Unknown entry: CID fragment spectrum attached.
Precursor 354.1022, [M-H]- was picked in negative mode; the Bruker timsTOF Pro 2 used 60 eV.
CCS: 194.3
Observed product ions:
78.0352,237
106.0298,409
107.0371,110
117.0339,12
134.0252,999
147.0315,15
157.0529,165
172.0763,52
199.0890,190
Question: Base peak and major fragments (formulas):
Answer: 134.0252 C7H4NO2-; 106.0298 C6H4NO-; 78.0352 C5H4N-
Question: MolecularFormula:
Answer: C19H18ClN3O2
Question: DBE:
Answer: 12
Question: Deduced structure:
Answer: Cn1cc(CCC(=O)Nc2ccc(Oc3ccccc3Cl)cc2)cn1
